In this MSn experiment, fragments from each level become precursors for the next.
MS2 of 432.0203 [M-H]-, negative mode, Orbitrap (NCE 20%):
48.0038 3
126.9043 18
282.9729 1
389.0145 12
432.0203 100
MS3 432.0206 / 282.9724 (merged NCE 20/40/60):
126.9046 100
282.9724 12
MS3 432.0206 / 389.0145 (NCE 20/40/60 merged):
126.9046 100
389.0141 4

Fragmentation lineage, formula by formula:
C18H15IN3O2-, minus C8H7NO2 gives C10H8IN2-
C18H15IN3O2-, minus CHNO gives C17H14IN2O-
Q: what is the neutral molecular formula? C18H16IN3O2
Annotation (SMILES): c12cc(I)cc(C)c1ncc(C(N)=O)c2Nc1cccc(OC)c1
